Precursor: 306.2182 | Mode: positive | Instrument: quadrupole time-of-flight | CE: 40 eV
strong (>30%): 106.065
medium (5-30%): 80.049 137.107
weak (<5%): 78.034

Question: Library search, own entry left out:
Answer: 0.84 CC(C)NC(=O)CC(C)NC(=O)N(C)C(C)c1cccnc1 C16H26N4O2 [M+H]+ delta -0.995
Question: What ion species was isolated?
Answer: [M+H]+
Question: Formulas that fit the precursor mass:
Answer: C17H27N3O2 (+2.0 ppm), C16H32ClNO2 (-4.0 ppm), C12H28ClN7 (+4.8 ppm), C14H31N3O2S (-9.1 ppm), C12H25F2N7 (-9.9 ppm); 10 CHNOPSFCl formulas within 10 ppm
Question: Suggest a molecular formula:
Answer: C17H27N3O2
Question: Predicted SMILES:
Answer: CCOC1CC(NC(=O)N(C)C(C)c2ccccn2)C1(C)C
